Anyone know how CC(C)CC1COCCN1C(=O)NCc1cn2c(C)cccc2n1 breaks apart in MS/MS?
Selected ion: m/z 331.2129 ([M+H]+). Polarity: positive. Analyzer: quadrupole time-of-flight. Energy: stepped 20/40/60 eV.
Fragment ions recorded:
Intense | 145.0771	188.0835
Moderate | 119.0613	331.2130
Faint | 117.0463
